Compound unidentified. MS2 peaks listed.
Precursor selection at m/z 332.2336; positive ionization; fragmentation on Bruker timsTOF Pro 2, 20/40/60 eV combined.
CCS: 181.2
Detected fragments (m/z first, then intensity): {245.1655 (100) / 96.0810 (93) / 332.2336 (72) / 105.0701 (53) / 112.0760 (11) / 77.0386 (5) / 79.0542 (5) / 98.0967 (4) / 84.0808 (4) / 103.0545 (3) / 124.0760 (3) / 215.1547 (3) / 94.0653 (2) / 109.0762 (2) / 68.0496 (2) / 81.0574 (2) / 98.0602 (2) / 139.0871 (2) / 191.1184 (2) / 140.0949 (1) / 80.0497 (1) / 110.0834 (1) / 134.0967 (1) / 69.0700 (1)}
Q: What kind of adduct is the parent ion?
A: [M+H]+
Q: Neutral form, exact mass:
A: 331.2260
Q: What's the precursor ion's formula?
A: C19H30N3O2+
Q: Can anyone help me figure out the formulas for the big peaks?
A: 245.1655 C15H21N2O+, 112.0760 C6H10NO+, 105.0701 C8H9+, 98.0967 C6H12N+, 96.0810 C6H10N+, 84.0808 C5H10N+, 79.0542 C6H7+, 77.0386 C6H5+
Q: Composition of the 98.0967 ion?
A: C6H12N+
Q: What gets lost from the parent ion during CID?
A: C4H9NO (morpholine) to 245.1655
Q: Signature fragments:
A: 84.0808 = tetrahydropyridinium (piperidine type); 77.0386 = phenyl
Q: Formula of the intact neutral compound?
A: C19H29N3O2
Q: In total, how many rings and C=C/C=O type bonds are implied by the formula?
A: 7
Q: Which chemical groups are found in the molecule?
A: amide, tertiary amine, benzene ring, piperidine, morpholine
Q: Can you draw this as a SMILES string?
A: Cc1cccc(CNC(=O)CN2CCCC(N3CCOCC3)C2)c1
